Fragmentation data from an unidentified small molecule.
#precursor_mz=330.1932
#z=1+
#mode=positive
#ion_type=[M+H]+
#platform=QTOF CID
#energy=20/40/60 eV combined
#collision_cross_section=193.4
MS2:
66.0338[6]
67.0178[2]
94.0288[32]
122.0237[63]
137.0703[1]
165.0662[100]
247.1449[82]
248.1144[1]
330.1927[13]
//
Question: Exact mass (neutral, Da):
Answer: 329.1852
Question: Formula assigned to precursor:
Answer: C17H24N5O2+
Question: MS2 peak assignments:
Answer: 247.1449 C14H19N2O2+; 165.0662 C8H9N2O2+; 122.0237 C6H4NO2+; 94.0288 C5H4NO+; 66.0338 C4H4N+
Question: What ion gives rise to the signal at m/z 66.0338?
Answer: C4H4N+
Question: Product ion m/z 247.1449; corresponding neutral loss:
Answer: C3H5N3
Question: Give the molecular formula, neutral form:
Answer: C17H23N5O2
Question: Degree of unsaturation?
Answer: 9
Question: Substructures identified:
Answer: amide, pyridine
Question: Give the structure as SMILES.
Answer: Cc1nncn1CCNC(=O)c1ccnc(OC2CCCCC2)c1
